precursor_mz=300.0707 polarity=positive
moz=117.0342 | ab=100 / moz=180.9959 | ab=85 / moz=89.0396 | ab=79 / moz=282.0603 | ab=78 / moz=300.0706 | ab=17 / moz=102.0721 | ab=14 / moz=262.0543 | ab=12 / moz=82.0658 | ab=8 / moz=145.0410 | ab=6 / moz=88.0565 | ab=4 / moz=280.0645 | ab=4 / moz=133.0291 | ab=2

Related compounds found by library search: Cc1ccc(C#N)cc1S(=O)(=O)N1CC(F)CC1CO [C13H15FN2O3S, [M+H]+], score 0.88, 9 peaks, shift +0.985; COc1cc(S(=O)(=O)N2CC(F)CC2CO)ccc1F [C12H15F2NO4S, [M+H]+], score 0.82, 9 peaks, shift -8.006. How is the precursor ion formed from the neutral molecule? [M+H]+. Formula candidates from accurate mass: C13H14FNO4S (+2.2 ppm), C11H16F3NOS2 (+3.0 ppm), C14H15F2NS2 (+6.8 ppm), C10H18FNO4S2 (-9.0 ppm); 46 CHNOPSFCl formulas within 10 ppm. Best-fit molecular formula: C13H14FNO4S. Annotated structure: O=S(=O)(c1cccc2ccoc12)N1CC(F)CC1CO. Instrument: Bruker timsTOF Pro 2. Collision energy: 20/40/60 eV combined. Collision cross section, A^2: 156.3.
